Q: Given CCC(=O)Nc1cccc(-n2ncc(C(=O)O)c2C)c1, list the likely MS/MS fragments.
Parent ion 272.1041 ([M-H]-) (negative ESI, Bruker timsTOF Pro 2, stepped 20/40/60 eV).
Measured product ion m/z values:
81.044 3 [C4H5N2-]; 90.034 2 [C6H4N-]; 107.062 16; 147.069 9 [C9H9NO-]; 163.088 8; 172.087 43 [C10H10N3-]; 228.114 100 [C13H14N3O-]
Collision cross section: 184.8
